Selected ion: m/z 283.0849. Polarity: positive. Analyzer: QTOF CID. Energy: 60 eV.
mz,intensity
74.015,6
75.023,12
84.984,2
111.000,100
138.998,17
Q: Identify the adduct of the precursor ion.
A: [M+H]+
Q: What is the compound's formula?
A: C13H15ClN2O3
Q: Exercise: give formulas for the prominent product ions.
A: 111.000 C6H4Cl+, 75.023 C6H3+, 74.015 C6H2+
Q: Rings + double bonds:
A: 7
Q: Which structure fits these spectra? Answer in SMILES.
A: C(=O)(NC)C1CN(C(=O)c2cccc(Cl)c2)CCO1
